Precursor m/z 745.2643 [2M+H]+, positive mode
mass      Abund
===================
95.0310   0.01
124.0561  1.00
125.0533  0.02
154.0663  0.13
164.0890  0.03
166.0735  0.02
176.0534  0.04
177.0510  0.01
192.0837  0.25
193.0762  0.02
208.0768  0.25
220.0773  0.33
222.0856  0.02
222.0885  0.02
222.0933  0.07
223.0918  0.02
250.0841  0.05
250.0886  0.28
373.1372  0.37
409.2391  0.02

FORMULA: C20H18F2N2O3
FRAGMENTS: 220.0773 C12H11FNO2+; 208.0768 C11H11FNO2+; 124.0561 C7H7FN+
GROUPS: amide, lactam, benzene ring, aryl fluoride
SMILES: O=C1CCC(C(=O)N2CCOc3cccc(F)c32)CN1c1cccc(F)c1
INSTRUMENT: Bruker timsTOF Pro 2
COLLISION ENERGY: 60 eV
CCS: 271.1
